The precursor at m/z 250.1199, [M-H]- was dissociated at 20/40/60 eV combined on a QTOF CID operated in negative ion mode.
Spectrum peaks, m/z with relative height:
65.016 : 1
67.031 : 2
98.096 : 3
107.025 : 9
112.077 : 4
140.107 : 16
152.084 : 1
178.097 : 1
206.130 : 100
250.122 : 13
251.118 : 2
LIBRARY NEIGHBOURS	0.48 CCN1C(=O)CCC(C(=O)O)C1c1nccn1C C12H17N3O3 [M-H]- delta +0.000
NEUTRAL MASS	251.1270
CANDIDATE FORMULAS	C12H17N3O3 (+0.7 ppm), C10H19F2N3S (+1.6 ppm), C9H18FN3O4 (-3.8 ppm), C10H22NO4P (-5.8 ppm), C10H14FN7 (-9.1 ppm); 8 CHNOPSFCl formulas within 10 ppm
FORMULA	C12H17N3O3
FRAGMENTS	206.130 C11H16N3O-, 140.107 C8H14NO-, 107.025 C5H3N2O-
SMILES	C1(CN(CC)C(=O)Cn2cc(C(=O)O)cn2)CC1
